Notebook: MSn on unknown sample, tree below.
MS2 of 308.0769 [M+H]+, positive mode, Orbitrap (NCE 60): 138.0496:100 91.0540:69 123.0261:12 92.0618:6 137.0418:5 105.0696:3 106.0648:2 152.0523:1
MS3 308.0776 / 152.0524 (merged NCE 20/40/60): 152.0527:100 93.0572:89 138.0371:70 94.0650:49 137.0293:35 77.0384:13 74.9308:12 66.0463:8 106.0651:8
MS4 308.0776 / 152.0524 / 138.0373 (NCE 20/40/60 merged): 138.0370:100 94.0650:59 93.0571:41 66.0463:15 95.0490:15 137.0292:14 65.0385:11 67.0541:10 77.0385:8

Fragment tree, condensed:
C15H18NO2S2+, minus C7H8O2S gives C8H10NS+, minus CH2 gives C7H8NS+
Q: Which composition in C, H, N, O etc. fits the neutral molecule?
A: C15H17NO2S2
Q: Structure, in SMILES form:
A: Cc1ccc(S(C)=NS(=O)(=O)c2ccc(C)cc2)cc1
